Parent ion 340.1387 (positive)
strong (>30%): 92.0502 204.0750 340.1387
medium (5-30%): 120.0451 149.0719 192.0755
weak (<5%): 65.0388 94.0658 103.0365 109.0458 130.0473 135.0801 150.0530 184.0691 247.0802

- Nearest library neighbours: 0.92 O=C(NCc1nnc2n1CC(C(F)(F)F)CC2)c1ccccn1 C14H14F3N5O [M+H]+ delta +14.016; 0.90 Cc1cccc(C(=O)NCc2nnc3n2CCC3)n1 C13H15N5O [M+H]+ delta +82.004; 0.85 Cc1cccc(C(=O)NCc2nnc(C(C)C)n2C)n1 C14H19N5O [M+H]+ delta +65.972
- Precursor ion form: [M+H]+
- Molecular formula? C15H16F3N5O
- MS2 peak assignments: 247.0802 C9H10F3N4O+; 204.0750 C8H9F3N3+; 192.0755 C7H9F3N3+; 149.0719 C8H9N2O+; 120.0451 C7H6NO+; 103.0365 C5H5F2+
- SMILES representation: Cc1cccc(C(=O)NCc2nnc3n2CCC(C(F)(F)F)C3)n1
- Instrument: Bruker timsTOF Pro 2
- Energy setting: 20/40/60 eV combined
- Collision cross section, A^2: 177.4
